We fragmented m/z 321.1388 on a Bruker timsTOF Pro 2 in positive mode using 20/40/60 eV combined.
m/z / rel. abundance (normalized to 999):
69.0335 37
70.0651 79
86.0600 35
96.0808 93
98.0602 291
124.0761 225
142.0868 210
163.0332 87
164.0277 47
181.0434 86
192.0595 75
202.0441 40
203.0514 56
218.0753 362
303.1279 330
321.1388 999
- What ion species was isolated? [M+H]+
- Formula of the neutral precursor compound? C15H20N4O2S
- Are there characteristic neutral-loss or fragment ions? 70.0651 = pyrrolinium (proline/pyrrolidine immonium)
- Rings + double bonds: 8
- Structure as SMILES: CCc1cc2c(NCC(O)CN3CCCC3=O)ncnc2s1
- Name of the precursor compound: 1-[3-({6-ethylthieno[2,3-d]pyrimidin-4-yl}amino)-2-hydroxypropyl]pyrrolidin-2-one
